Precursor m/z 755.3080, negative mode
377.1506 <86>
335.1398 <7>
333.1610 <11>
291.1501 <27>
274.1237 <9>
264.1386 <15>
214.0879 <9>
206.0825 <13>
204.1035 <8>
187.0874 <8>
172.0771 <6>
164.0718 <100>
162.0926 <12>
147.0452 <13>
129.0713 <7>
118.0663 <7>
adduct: [2M-H]-
formula: C22H22N2O4
fragments: 377.1506 C22H21N2O4-; 333.1610 C21H21N2O2-; 291.1501 C19H19N2O-; 274.1237 C19H16NO-; 206.0825 C11H12NO3-; 164.0718 C9H10NO2-; 162.0926 C10H12NO-; 147.0452 C9H7O2-
groups: carboxylic acid; amide; benzene ring
smiles: CC(=O)N1C=Cc2ccccc2C1CC(=O)NC(Cc1ccccc1)C(=O)O
instrument: Bruker timsTOF Pro 2
collision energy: 60 eV
ccs: 266.5
